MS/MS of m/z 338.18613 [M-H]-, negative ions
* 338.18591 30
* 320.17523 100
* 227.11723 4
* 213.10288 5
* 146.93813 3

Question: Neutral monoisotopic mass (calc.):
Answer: 339.1947
Question: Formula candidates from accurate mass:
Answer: C15H26ClN7 (-1.2 ppm), C12H29N5O4S (-1.8 ppm), C13H30FN5S2 (+2.2 ppm), C20H25N3O2 (-3.7 ppm); 16 CHNOPSFCl formulas within 5 ppm
Question: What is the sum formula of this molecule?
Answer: C20H25N3O2
Question: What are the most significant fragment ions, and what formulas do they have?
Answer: 320.17523 C20H22N3O-, 227.11723 C14H15N2O-
Question: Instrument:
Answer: Orbitrap ID-X
Question: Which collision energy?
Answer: NCE 20%
